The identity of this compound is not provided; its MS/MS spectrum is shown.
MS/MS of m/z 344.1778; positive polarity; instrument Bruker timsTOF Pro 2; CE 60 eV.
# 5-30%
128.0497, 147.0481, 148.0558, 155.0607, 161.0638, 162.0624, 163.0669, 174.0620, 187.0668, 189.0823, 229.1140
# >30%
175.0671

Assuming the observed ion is [M+H]+, M is 344.1778 - 1.0073 = 343.1705 Da.
How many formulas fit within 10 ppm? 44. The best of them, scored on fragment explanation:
C12H22FN9S +0.7 ppm, 78%
C10H24F2N7O2P +2.4 ppm, 80%
C19H22FN3O2 +2.7 ppm, 90%
C9H20F3N9O2 +3.8 ppm, 75%
We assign C19H22FN3O2, which fits the MS/MS peaks best (+2.7 ppm; RDBE = 10).
Interpreting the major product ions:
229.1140 C14H14FN2+, loss of C5H9NO2
189.0823 C11H10FN2+, loss of C8H13NO2
175.0671 C10H8FN2+, loss of C9H15NO2
163.0669 C9H8FN2+, loss of C10H15NO2
155.0607 C10H7N2+, loss of C9H16FNO2
148.0558 C9H7FN+, loss of C10H16N2O2
147.0481 C9H6FN+, loss of C10H17N2O2
Verdict: NC(=O)C1CCOC1C1CCN(c2ccnc3c(F)cccc23)CC1 (formula C19H22FN3O2).
